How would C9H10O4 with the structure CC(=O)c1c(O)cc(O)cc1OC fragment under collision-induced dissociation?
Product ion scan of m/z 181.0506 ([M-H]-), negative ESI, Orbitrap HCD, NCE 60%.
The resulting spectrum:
m=44.998 i=26;
m=65.003 i=39;
m=89.003 i=16 C6HO-;
m=95.013 i=65 C5H3O2-;
m=123.008 i=50 C6H3O3-;
m=124.016 i=42 C6H4O3-;
m=138.031 i=100 C7H6O3-;
m=166.026 i=67 C8H6O4-
